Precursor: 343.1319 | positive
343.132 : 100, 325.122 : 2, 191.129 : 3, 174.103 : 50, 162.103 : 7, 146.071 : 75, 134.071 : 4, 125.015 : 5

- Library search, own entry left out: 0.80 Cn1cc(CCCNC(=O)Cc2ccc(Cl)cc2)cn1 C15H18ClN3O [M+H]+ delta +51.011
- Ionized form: [M+H]+
- Which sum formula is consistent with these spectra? C18H19ClN4O
- Fragment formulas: 174.103 C10H12N3+; 162.103 C9H12N3+; 146.071 C8H8N3+
- Total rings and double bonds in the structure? 11
- SMILES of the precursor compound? CCn1c(CCNC(=O)Cc2ccc(Cl)cc2)nc2cccnc21
- Compound: 2-(4-CHLOROPHENYL)-N-(2-{3-ETHYL-3H-IMIDAZO[4,5-B]PYRIDIN-2-YL}ETHYL)ACETAMIDE
- Which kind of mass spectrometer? Orbitrap ID-X
- Energy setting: stepped or merged NCE 15/20/30/60
